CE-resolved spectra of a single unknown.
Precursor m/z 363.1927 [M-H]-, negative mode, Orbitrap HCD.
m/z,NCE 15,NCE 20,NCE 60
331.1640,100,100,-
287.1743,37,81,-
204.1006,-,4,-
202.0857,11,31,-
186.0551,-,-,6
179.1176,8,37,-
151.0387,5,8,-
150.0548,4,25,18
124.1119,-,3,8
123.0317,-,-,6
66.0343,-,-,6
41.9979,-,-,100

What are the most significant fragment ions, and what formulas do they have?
287.1743 C17H23N2O2-; 202.0857 C12H12NO2-; 179.1176 C10H15N2O-; 150.0548 C8H8NO2-; 41.9979 CNO-
Predicted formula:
C19H28N2O5
Which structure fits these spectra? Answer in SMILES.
c1cc(C(=O)NCCCC(=O)NC(CC(C)C)C(=O)OC)ccc1OC
